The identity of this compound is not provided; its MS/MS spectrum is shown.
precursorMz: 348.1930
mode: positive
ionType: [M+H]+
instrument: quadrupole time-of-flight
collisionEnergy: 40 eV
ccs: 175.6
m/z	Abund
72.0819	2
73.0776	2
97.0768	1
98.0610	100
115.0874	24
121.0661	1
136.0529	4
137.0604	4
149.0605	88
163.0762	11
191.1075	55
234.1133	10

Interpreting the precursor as [M+H]+ gives M = 348.1930 - 1.0073, i.e. 347.1857 Da.
Candidates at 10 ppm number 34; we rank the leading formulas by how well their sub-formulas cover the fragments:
C15H26FN3O5 +0.2 ppm, 100%
C11H25N9O2S +1.5 ppm, 100%
C18H25N3O4 +3.5 ppm, 100%
C12H26N7O3P +6.5 ppm, 100%
Result: C18H25N3O4 (+3.5 ppm, RDBE 8). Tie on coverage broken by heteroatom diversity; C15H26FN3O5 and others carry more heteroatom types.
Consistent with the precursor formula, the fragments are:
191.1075 C12H15O2+, loss of C6H11N3O2
163.0762 C10H11O2+, loss of C8H15N3O2
149.0605 C9H9O2+, loss of C9H17N3O2
115.0874 C5H11N2O+, loss of C13H15NO3
98.0610 C5H8NO+, loss of C13H18N2O3
This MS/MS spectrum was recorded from C1COc2ccc(C(C)(C)CNC(=O)NC3CC(=O)N(C)C3)cc2O1, which has the formula C18H25N3O4.
